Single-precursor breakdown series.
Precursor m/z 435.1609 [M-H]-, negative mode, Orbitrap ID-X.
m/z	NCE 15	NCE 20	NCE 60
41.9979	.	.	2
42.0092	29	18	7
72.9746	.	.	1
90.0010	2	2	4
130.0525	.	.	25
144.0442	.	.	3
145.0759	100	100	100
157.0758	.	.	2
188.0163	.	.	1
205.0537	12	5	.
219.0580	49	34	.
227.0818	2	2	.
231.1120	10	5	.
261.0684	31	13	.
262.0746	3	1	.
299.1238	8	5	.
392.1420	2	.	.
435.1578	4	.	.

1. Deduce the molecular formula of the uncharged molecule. C22H24N6O2S
2. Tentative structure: CCc1ccccc1-n1nnnc1SCC(=O)NCCc1c[nH]c2cc(OC)ccc12
